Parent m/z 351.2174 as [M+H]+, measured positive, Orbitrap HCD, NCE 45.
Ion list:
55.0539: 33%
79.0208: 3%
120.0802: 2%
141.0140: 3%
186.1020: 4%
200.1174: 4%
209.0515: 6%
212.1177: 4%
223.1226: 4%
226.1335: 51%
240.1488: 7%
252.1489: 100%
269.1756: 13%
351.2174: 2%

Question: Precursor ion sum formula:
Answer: C21H27N4O+
Question: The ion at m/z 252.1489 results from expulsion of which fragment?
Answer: C5H9NO
Question: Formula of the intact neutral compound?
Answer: C21H26N4O
Question: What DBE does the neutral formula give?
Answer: 11
Question: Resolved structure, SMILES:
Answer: Cc1ccccc1Nc1nccc(C2CCCN(C(=O)C3CCC3)C2)n1
